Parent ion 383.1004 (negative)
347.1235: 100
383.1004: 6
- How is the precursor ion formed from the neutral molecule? [M+Cl]-
- Anyone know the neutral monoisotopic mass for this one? 348.1310
- Proposed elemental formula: C16H15F3N6
- Identify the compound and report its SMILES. Cc1c(CNc2cc(C(F)(F)F)nc(-c3cccnc3)n2)cnn1C
- Instrument: Orbitrap ID-X
- Which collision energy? NCE 15%
